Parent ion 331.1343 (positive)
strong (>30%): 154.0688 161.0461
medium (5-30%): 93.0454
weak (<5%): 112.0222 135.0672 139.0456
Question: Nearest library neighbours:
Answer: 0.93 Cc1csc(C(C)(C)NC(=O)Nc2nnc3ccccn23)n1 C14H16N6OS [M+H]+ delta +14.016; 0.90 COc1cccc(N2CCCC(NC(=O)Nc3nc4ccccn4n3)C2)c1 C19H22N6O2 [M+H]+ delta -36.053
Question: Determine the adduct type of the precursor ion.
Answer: [M+H]+
Question: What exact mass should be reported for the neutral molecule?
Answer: 330.1263
Question: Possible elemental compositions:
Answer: C15H18N6OS (+2.3 ppm), C14H20ClFN4O2 (+3.5 ppm), C13H21F3O6 (-6.1 ppm); 61 CHNOPSFCl formulas within 10 ppm
Question: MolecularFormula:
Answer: C15H18N6OS
Question: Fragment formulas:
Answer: 161.0461 C7H5N4O+; 154.0688 C8H12NS+; 139.0456 C7H9NS+; 93.0454 C5H5N2+
Question: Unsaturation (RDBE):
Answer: 10
Question: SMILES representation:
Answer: CCC(C)(NC(=O)Nc1nnc2ccccn12)c1nc(C)cs1
Question: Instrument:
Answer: Bruker timsTOF Pro 2
Question: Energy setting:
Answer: 40 eV
Question: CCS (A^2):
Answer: 179.6
